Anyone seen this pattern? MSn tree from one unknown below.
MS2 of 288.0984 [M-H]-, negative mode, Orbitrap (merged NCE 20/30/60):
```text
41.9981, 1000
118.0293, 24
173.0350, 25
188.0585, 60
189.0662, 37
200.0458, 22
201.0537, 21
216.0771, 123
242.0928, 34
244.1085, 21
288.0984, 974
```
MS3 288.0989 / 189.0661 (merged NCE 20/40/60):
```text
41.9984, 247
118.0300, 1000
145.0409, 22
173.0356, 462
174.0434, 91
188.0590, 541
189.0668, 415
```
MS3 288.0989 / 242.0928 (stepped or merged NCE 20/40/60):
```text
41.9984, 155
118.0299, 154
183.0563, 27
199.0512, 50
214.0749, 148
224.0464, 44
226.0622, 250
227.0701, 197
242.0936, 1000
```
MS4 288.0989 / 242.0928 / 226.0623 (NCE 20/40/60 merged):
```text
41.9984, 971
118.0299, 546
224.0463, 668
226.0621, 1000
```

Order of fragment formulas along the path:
C14H14N3O4-, minus C4H5NO2 gives C10H9N2O2-
C14H14N3O4-, minus CH2O2 gives C13H12N3O2-, minus CH4 gives C12H8N3O2-
- MolecularFormula: C14H15N3O4
- SMILES: COc1cccc(-c2noc(N3CCCC3C(=O)O)n2)c1
